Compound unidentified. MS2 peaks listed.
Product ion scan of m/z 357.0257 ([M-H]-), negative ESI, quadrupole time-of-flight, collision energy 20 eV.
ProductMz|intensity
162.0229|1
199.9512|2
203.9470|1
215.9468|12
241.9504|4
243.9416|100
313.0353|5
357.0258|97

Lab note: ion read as [M-H]-, so M = 357.0257 + 1.0073 = 358.0330 Da.
The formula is C14H16BrFN2O3 (+0.4 ppm, RDBE 7).
Fragment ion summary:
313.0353 C13H15BrFN2O-, loss of CO2
243.9416 C8H4BrFNO2-, loss of C6H11NO
241.9504 C8H4BrFN2O-, loss of C6H11O2
215.9468 C7H4BrFNO-, loss of C7H11NO2
Assign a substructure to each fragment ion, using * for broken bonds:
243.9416 *Cn1c(=O)oc2cc(Br)c(F)cc21
Taken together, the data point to 2-(6-bromo-5-fluoro-2-oxo-2,3-dihydro-1,3-benzoxazol-3-yl)-N-(3-methylbutan-2-yl)acetamide (C14H16BrFN2O3; c12cc(F)c(Br)cc1oc(=O)n2CC(=O)NC(C)C(C)C).
